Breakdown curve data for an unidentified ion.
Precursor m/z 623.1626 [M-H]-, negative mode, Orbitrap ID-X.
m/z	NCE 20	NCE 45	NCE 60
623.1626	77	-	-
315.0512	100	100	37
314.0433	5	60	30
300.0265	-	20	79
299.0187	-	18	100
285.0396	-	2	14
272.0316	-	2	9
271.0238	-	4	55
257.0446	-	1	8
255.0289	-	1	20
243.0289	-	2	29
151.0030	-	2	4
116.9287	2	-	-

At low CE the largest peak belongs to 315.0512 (C16H11O7-); by high CE, 299.0187 (C15H7O7-) is largest.
So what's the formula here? C28H32O16
Classification: Flavonoid glycosides
NPClassifier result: Shikimates and Phenylpropanoids; Flavonoids; Flavonols
Structural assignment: COc1cc(-c2oc3cc(O)cc(O)c3c(=O)c2OC2OC(COC3OC(C)C(O)C(O)C3O)C(O)C(O)C2O)ccc1O
